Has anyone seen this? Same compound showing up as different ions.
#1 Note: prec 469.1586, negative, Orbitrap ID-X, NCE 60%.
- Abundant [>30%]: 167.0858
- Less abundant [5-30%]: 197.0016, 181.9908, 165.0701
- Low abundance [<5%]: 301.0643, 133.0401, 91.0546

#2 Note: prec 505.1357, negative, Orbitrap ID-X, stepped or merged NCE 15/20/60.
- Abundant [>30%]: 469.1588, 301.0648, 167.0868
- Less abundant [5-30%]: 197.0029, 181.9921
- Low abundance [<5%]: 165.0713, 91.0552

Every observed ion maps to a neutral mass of 470.1659 from 469.1586 as [M-H]-, 470.1663 from 505.1357 as [M+Cl]-.
1. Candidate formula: C28H26N2O3S
2. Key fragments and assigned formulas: from the [M+Cl]- precursor, 469.1588 C28H25N2O3S-, 301.0648 C15H13N2O3S-, 197.0029 C7H5N2O3S-, 181.9921 C7H4NO3S-, 167.0868 C13H11-
3. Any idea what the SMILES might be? O=C(Nc1ccc(S(=O)(=O)NCCc2ccccc2)cc1)C(c1ccccc1)c1ccccc1
4. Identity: 2,2-diphenyl-N-(4-{[(2-phenylethyl)amino]sulfonyl}phenyl)acetamide
